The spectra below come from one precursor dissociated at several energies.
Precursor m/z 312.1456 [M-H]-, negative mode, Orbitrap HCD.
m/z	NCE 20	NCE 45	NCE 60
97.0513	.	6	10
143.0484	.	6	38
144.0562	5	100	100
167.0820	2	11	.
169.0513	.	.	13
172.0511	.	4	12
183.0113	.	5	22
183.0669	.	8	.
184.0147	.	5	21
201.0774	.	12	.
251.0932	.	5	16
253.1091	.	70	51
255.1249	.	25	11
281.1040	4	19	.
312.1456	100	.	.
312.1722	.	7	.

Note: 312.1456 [C16H18N5O2-] is the top peak at low CE, replaced by 144.0562 [C8H6N3-] once the energy is high.
{"fragments": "281.1040 C15H13N4O2-; 255.1249 C14H15N4O-; 253.1091 C14H13N4O-; 251.0932 C14H11N4O-; 201.0774 C10H9N4O-; 172.0511 C9H6N3O-; 169.0513 C9H5N4-; 167.0820 C8H11N2O2-", "formula": "C16H19N5O2", "smiles": "N(C)C(=O)C1CCCCN1C(=O)c1cccc(-c2ncn[nH]2)c1"}
